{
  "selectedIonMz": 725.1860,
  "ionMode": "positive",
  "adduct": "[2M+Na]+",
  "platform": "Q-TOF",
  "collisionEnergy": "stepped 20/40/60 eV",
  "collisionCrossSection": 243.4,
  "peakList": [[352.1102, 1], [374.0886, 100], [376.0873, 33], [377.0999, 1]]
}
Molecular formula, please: C16H18ClN3O4.
